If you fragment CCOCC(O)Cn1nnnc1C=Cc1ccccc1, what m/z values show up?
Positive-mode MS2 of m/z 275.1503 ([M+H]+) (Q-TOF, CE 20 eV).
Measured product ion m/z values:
75.044: 3 C3H7O2+, 103.076: 28 C5H11O2+, 130.066: 24, 173.083: 100 C9H9N4+, 275.151: 31 C14H19N4O2+
CCS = 171.8
